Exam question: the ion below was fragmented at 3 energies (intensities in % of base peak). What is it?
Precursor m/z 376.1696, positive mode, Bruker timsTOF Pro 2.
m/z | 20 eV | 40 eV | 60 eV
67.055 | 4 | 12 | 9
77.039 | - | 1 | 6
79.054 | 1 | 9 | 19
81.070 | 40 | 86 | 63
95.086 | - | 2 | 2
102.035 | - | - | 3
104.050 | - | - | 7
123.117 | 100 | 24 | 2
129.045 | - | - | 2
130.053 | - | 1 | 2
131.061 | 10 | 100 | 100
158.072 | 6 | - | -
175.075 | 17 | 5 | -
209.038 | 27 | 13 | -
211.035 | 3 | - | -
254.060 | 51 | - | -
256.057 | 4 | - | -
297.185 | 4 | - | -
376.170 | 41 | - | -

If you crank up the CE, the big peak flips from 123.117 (C9H15+) to 131.061 (C8H7N2+).
Adduct	[M+H]+
Fragments	131.061 C8H7N2+, 123.117 C9H15+, 81.070 C6H9+, 79.054 C6H7+, 67.055 C5H7+
Formula	C19H25N3O3S
Smiles	CC(NC(=O)CN(c1cccc(C#N)c1)S(C)(=O)=O)C1CC2CCC1C2
